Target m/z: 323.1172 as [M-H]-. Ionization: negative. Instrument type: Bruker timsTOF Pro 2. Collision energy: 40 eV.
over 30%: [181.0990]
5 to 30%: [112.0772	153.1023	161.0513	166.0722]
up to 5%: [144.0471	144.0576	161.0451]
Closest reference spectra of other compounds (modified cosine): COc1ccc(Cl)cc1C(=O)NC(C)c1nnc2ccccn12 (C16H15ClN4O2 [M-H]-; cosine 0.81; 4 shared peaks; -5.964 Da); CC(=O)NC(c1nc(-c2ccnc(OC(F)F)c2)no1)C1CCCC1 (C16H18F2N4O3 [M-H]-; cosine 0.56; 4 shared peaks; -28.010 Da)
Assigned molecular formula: C16H21ClN2O3
Identify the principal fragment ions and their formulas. 181.0990 C9H13N2O2-, 166.0722 C8H10N2O2-, 153.1023 C8H13N2O-, 112.0772 C6H10NO-
Predicted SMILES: COc1cc(Cl)ccc1C(=O)NC(C)C(=O)NC1CCCC1
